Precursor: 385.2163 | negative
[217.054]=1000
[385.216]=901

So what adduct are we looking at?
[M-H]-
Which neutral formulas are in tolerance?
C20H27FN6O (+1.4 ppm), C12H31FN8O3S (+3.1 ppm), C21H36Cl2N2 (-5.1 ppm), C20H32F2N2OS (+8.4 ppm); 57 CHNOPSFCl formulas within 10 ppm
Top-ranked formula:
C20H27FN6O
What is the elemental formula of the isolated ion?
C20H26FN6O-
Proposed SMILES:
CN1CCC(C2CCN(C(=O)NCc3nc(-c4ccc(F)cc4)n[nH]3)C2)CC1
Instrument:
Bruker timsTOF Pro 2
CE:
20/40/60 eV combined
Collision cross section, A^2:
202.3
